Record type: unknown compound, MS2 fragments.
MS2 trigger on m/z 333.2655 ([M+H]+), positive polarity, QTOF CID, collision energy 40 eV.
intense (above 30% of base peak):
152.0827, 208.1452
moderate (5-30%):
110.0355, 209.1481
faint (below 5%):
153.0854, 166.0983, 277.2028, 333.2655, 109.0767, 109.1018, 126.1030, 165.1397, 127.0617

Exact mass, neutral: 332.2576. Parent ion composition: C19H33N4O+. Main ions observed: 208.1452 C11H18N3O+, 166.0983 C8H12N3O+, 152.0827 C7H10N3O+. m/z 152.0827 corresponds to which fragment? C7H10N3O+. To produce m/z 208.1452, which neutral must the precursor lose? C8H15N. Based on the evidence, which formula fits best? C19H32N4O. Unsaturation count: 6. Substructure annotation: urea, pyrazole. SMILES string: CC(C)Cn1ncc(NC(=O)NCC2CCCC23CC3)c1C(C)C. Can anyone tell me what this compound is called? 1-[1-(2-methylpropyl)-5-(propan-2-yl)-1H-pyrazol-4-yl]-3-({spiro[2.4]heptan-4-yl}methyl)urea.
